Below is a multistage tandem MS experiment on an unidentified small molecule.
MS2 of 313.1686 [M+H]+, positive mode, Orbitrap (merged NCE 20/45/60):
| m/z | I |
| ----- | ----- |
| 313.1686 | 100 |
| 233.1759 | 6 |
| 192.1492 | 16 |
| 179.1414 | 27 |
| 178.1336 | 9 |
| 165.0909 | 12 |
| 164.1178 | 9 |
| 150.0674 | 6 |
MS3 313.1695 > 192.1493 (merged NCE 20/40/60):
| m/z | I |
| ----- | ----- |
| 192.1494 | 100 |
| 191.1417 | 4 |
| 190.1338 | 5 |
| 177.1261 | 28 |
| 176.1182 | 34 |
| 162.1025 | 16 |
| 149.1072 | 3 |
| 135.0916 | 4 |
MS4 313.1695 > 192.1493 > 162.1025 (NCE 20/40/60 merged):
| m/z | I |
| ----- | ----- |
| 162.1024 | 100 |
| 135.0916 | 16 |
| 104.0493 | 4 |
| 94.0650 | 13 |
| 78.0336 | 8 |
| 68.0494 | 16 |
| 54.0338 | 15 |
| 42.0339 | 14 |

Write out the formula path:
C14H25N4O2S+ -(C3H7NO2S)-> C11H18N3+ -(C2H6)-> C9H12N3+
What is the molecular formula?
C14H24N4O2S
Proposed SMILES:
Cc1nc(N2CCN(S(C)(=O)=O)CC2)cc(C(C)(C)C)n1
